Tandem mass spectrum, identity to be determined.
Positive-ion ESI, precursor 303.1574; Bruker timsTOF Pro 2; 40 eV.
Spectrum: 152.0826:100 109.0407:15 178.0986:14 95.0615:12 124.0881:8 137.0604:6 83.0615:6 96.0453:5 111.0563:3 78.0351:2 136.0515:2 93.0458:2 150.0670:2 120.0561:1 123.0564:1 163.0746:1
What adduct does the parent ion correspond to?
[M+H]+
Chemical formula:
C14H18N6O2
Candidate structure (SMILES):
COc1ccnc(N2CCN(c3nccc(OC)n3)CC2)n1
